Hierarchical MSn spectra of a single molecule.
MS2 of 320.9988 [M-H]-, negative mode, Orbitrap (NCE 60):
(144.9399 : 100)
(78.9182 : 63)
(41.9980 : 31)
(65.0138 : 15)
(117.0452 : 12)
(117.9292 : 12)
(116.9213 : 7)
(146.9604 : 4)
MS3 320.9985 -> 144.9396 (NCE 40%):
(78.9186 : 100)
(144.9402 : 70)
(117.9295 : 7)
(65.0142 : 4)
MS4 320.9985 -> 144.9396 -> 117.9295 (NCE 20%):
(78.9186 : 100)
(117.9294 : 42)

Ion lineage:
C12H10BrN4O2- -(C9H8N2O2)-> C3H2BrN2- -(CHN)-> C2HBrN-
Q: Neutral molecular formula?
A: C12H11BrN4O2
Q: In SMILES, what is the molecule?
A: COc1ccccc1C=NNC(=O)c1[nH]ncc1Br
Q: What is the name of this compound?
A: 4-bromo-N'-(2-methoxybenzylidene)-1H-pyrazole-5-carbohydrazide
